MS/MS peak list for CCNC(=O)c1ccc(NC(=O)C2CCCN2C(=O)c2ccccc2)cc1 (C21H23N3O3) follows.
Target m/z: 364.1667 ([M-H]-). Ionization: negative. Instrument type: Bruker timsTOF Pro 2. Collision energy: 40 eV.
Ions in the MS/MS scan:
[
163.0878:100
189.0671:40
118.0299:37
92.0509:32
364.1673:32
146.0617:16
120.0446:7
243.1129:7
77.0402:5
172.0766:4
217.0984:3
267.1121:2
]
